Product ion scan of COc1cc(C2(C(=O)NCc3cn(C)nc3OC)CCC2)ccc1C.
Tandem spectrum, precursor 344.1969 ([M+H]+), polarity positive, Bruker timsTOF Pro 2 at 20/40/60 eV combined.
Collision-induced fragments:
>30%: 125.071, 113.072
5-30%: 175.112, 147.081, 98.048
<5%: 97.077, 68.049
Ion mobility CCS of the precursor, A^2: 186.9
